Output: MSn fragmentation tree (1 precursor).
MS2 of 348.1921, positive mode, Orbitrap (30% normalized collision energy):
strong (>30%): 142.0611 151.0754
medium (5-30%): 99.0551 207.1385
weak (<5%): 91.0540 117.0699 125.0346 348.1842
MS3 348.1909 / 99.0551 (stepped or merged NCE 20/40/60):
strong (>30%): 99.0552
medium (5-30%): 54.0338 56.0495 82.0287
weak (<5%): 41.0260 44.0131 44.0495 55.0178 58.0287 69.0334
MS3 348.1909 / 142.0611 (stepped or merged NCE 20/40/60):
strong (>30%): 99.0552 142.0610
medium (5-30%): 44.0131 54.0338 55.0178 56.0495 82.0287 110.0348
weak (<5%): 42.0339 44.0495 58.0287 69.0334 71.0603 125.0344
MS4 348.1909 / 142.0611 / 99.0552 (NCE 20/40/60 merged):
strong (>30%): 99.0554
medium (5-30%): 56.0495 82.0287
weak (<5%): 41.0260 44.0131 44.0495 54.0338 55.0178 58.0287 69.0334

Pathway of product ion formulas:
C18H26N3O4+, minus C14H19NO3 gives C4H7N2O+
C18H26N3O4+, minus C13H18O2 gives C5H8N3O2+, minus CHNO gives C4H7N2O+
Adduct	[M+H]+
Formula	C18H25N3O4
Smiles	CC(NC(=O)c1cc(=O)[nH]n1C)c1ccc(OCCCC)c(OC)c1
